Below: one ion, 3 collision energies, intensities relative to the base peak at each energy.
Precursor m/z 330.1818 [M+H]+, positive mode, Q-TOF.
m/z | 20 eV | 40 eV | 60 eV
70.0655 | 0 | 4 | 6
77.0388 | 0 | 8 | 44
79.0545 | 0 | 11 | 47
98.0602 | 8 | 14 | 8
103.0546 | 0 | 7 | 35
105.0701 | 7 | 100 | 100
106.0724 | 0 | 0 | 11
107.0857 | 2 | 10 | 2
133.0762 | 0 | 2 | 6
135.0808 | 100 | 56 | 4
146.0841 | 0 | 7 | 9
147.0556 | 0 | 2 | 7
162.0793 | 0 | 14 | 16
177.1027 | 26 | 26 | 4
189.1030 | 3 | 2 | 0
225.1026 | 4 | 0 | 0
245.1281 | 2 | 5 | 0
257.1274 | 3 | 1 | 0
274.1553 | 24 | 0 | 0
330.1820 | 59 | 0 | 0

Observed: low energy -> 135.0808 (C9H11O+) base peak; high energy -> 105.0701 (C8H9+) base peak.
Question: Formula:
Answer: C18H23N3O3
Question: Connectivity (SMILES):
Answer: CCC(=O)N1CCC(c2nc(Cc3cc(C)ccc3OC)no2)C1
